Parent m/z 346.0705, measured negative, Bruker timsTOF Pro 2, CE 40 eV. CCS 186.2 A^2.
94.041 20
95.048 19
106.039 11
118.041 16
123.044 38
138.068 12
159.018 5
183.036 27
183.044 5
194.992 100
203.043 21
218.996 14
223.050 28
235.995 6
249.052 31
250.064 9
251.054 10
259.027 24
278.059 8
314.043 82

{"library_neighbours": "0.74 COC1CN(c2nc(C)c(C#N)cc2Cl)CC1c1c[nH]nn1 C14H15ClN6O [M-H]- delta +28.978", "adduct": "[M-H]-", "neutral_mass": "347.0761", "formula": "C13H13ClF3N5O", "smiles": "COC1CN(c2ncc(C(F)(F)F)cc2Cl)CC1c1c[nH]nn1"}
